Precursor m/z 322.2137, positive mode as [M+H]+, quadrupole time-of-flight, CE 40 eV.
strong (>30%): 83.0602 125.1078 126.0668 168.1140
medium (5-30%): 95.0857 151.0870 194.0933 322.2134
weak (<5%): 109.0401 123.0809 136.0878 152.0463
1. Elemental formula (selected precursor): C17H28N3O3+
2. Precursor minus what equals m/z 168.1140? C9H14O2
3. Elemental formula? C17H27N3O3
4. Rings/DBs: 6
5. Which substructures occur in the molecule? ester; amide; methoxy; pyrazole
6. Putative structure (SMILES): COC(=O)C1CCCCC1(C)NC(=O)c1cc(C(C)C)nn1C
7. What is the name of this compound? methyl 2-methyl-2-[1-methyl-3-(propan-2-yl)-1H-pyrazole-5-amido]cyclohexane-1-carboxylate
